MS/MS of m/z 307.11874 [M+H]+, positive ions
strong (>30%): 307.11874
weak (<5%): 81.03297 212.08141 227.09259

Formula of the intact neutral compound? C17H14N4O2
Formula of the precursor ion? C17H15N4O2+
Key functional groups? phenol; benzene ring; furan; imidazole
Molecule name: IRAK inhibitor 2
Q: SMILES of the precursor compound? Oc1ccc(-c2cnc3ccc(NCc4ccco4)nn23)cc1
Instrument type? Orbitrap ID-X
Energy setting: NCE 20%
